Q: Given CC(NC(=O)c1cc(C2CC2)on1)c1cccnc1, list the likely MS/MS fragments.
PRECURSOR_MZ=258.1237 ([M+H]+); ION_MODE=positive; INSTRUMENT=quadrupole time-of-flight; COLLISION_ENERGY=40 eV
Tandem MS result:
77.0397 4 C6H5+
78.0350 7 C5H4N+
106.0535 14 C6H6N2+
106.0662 100 C7H8N+
121.0770 5 C7H9N2+
134.0482 15 C7H6N2O+
136.0401 16 C7H6NO2+
149.0718 79 C8H9N2O+
